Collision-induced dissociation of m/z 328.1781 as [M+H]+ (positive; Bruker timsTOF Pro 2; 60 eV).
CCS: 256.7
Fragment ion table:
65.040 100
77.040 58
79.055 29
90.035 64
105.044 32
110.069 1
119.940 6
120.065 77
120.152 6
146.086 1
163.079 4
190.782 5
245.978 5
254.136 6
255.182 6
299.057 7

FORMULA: C17H21N5O2
SMILES: O=C(CC1CCC2(CCC2)CO1)Nc1cccc(-c2nnn[nH]2)c1
